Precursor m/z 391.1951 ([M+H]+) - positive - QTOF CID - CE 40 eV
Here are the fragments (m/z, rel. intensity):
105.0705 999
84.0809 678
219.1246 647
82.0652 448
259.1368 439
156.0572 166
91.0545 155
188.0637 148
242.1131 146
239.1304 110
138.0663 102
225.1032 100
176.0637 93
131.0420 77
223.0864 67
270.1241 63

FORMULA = C20H24F2N4O2
SMILES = O=C(Cn1ccc(C(F)F)n1)NC1CCN(C(=O)CCc2ccccc2)CC1
